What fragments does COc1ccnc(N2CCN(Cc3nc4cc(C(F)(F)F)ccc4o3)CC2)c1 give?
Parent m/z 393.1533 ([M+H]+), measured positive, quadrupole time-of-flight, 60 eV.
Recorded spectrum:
82.0663 (0.04) 93.0220 (0.03) 108.0454 (0.27) 108.0693 (0.07) 119.0611 (0.02) 125.0719 (0.16)
133.0767 (0.04) 134.0500 (0.04) 134.0843 (0.03) 136.0635 (0.08) 137.0717 (0.05) 147.0562 (0.03)
149.0718 (0.13) 151.0874 (1.00) 161.0715 (0.02) 162.0797 (0.06) 163.0869 (0.04) 175.0875 (0.03)
177.1032 (0.51) 200.0322 (0.03)
CCS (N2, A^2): 193.5
